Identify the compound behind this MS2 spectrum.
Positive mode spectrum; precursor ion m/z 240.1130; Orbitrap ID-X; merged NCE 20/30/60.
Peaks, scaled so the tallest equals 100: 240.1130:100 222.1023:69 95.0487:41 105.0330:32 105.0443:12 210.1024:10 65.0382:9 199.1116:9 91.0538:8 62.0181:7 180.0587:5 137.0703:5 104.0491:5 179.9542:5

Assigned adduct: [M+H-H2O]+. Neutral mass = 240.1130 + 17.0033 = 257.1163 Da.
5 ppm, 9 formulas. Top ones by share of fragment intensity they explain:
C14H15N3O2 -0.5 ppm, 88%
C6H17ClFN7O -1.7 ppm, 6%
C9H15F4N3O +4.5 ppm, 4%
C11H16FN3O3 -5.0 ppm, 58%
For C14H15N3O2, m/z 222.1023 corresponds to C14H12N3+; C11H16FN3O3 offers no such fragment.
Fragment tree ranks C14H15N3O2 first (-0.5 ppm, RDBE 9).
Product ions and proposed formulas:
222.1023 C14H12N3+, loss of water (H2O)
210.1024 C13H12N3+, loss of formaldehyde (CH2O)
137.0703 C7H9N2O+, loss of C7H5N
105.0443 C6H5N2+, loss of C8H9NO
105.0330 C7H5O+, loss of C7H9N3; benzoyl
What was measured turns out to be O=C(Nc1cc(C2CCCO2)n[nH]1)c1ccccc1, i.e. C14H15N3O2.
